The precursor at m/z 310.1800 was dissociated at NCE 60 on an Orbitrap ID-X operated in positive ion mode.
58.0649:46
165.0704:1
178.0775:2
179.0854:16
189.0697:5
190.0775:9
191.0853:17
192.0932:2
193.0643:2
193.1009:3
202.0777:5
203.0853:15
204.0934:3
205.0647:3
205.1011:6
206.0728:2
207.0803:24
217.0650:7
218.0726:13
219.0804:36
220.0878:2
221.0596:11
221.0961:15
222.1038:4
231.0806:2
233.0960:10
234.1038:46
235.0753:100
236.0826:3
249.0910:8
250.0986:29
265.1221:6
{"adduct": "[M+H]+", "neutral_mass": "309.1729", "formula": "C20H23NO2", "fragments": "235.0753 C16H11O2+; 234.1038 C17H14O+; 58.0649 C3H8N+", "class": "6,6a-secoaporphines", "np_class": "Alkaloids > Tyrosine alkaloids", "name": "Atherosperminine", "smiles": "COc1cc(CCN(C)C)c2ccc3ccccc3c2c1OC", "reported_from": "Annona muricata, Fissistigma glaucescens, among others"}
